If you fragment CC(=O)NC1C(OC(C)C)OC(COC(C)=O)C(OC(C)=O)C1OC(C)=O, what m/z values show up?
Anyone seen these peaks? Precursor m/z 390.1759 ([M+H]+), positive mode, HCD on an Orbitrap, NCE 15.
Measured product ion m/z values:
strong (>30%): 150.055 210.077 [C10H12NO4+]
medium (5-30%): 168.066 [C8H10NO3+] 109.028 [C6H5O2+] 126.055 [C6H8NO2+]
weak (<5%): 210.113 [C11H16NO3+] 106.065 330.119 [C14H20NO8+] 169.050 [C8H9O4+]
